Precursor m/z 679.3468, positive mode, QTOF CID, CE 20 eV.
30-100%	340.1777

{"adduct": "[2M+H]+", "formula": "C18H21N5O2", "rdbe": "11"}
